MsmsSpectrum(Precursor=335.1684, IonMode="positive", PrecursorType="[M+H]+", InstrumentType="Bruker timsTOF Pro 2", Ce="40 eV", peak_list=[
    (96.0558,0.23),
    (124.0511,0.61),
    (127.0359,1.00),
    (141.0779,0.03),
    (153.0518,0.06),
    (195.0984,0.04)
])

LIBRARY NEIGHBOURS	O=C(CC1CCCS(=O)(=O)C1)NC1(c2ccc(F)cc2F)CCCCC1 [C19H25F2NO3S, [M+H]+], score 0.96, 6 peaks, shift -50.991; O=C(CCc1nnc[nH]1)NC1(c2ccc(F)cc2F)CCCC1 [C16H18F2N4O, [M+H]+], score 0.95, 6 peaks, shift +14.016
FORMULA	C17H20F2N4O
PRECURSOR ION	C17H21F2N4O+
FRAGMENTS	195.0984 C12H13F2+; 153.0518 C9H7F2+; 141.0779 C5H9N4O+; 127.0359 C7H5F2+; 124.0511 C5H6N3O+; 96.0558 C4H6N3+
SMILES	C(=O)(CCc1nnc[nH]1)NC1(c2ccc(F)cc2F)CCCCC1
